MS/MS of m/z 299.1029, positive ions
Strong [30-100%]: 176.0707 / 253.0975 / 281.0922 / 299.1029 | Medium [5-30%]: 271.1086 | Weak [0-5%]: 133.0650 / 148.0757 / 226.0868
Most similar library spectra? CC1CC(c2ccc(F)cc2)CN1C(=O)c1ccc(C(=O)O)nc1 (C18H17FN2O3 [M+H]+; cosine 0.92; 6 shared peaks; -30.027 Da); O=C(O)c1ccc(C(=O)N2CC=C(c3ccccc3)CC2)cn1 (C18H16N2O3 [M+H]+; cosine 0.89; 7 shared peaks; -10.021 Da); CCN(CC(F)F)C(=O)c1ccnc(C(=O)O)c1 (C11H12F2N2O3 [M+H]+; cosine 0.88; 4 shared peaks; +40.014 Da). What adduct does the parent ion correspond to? [M+H]+. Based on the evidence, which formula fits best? C16H14N2O4. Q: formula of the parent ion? C16H15N2O4+. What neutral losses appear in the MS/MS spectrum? H2O (water) to 281.0922; CO (carbon monoxide) to 271.1086; CH2O2 (formic acid (or H2O + CO)) to 253.0975. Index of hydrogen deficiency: 11. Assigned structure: O=C(O)c1ccc(C(=O)N2CCOc3ccccc3C2)cn1. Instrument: Bruker timsTOF Pro 2. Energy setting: 20 eV. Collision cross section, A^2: 168.9.
